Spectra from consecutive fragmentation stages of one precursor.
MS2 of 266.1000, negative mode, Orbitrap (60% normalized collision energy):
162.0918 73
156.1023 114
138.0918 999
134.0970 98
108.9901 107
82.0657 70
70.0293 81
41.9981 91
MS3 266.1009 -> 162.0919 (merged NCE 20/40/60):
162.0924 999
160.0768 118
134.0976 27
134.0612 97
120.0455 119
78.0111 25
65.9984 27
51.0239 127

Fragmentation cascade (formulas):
C11H15F3NO3- -(CH3F3O2)-> C10H12NO-
ADDUCT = [M-H]-
FORMULA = C11H16F3NO3
SMILES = O=C(O)CCC1CCCN(C(=O)CC(F)(F)F)C1
